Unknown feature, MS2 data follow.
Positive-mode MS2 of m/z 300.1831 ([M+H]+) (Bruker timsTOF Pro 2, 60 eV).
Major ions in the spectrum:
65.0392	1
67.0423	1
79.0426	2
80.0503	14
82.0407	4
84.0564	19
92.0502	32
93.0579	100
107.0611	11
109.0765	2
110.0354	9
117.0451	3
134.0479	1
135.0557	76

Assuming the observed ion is [M+H]+, M is 300.1831 - 1.0073 = 299.1758 Da.
10 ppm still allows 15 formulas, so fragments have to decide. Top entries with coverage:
C13H22FN5O2 +0.2 ppm, 99%
C14H26N3O2P -1.5 ppm, 99%
C16H21N5O +4.1 ppm, 100%
C13H25N5OS -7.2 ppm, 99%
Fragment-based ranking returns C16H21N5O; error = +4.1 ppm, RDBE = 9.
Assign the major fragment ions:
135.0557 C7H7N2O+, loss of C9H15N3
110.0354 C4H4N3O+, loss of C12H18N2
107.0611 C6H7N2+, loss of C10H15N3O
93.0579 C6H7N+, loss of C10H15N4O
92.0502 C6H6N+, loss of C10H16N4O
84.0564 C3H6N3+, loss of C13H16N2O
80.0503 C5H6N+, loss of C11H16N4O
Formula C16H21N5O - structure O=C(NCc1ccncc1)Nc1ccnn1C1CCCCC1.
